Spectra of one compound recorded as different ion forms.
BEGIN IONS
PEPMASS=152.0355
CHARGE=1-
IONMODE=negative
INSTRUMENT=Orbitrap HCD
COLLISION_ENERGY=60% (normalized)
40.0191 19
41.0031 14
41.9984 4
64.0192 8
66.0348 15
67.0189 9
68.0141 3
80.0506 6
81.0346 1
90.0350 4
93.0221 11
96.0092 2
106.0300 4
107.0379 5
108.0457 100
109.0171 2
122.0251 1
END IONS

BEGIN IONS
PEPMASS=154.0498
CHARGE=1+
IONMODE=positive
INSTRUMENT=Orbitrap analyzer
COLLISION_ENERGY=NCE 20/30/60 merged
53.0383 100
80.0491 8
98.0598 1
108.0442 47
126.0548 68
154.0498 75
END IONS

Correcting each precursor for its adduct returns 153.0428 from 152.0355 as [M-H]-; 153.0425 from 154.0498 as [M+H]+.
1. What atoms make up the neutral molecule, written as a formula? C7H7NO3
2. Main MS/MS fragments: from the [M-H]- precursor, 108.0457 C6H6NO-, 93.0221 C5H3NO-, 80.0506 C5H6N-, 66.0348 C4H4N-, 64.0192 C4H2N-
3. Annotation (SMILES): Cc1cc(C(=O)O)[nH]c(=O)c1
